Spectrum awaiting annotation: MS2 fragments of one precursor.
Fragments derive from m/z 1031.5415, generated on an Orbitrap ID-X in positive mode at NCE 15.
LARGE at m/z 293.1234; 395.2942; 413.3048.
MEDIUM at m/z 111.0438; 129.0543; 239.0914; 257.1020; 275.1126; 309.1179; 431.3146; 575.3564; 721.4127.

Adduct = [M+H-H2O]+
Formula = C51H84O22
Groups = alcohol; methoxy; glycoside; steroid-type tetracycle
Smiles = C1(CO)OC(OCC(C)CCC2(OC)OC3CC4C5CC=C6CC(OC7OC(CO)C(OC8OC(CO)C(O)C8O)C(OC8OC(C)C(O)C(O)C8O)C7O)CCC6(C)C5CCC4(C)C3C2C)C(O)C(O)C1O
